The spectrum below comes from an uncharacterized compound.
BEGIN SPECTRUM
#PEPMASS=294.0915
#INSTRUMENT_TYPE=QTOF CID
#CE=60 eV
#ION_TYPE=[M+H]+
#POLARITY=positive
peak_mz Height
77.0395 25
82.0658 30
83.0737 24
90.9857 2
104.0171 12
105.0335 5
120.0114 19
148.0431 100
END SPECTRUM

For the [M+H]+ case the neutral comes to 294.0915 - 1.0073 = 293.0842 Da.
Of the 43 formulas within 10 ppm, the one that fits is C13H15N3O3S (+2.8 ppm, RDBE 8).
Working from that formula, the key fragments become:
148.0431 C5H10NO2S+, loss of C8H6N2O
120.0114 C3H6NO2S+, loss of C10H10N2O
104.0171 C3H6NOS+, loss of C10H10N2O2
83.0737 C5H9N+, loss of C8H7N2O3S
82.0658 C5H8N+, loss of C8H8N2O3S
77.0395 C6H5+, loss of C7H11N3O3S; phenyl
Structural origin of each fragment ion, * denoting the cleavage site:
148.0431 *CN1CCS(=O)(=O)CC1
77.0395 *c1ccccc1
Pretty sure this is 4-[(5-phenyl-1,2,4-oxadiazol-3-yl)methyl]-1lambda6-thiomorpholine-1,1-dione, C13H15N3O3S, SMILES O=S1(=O)CCN(Cc2noc(-c3ccccc3)n2)CC1.
A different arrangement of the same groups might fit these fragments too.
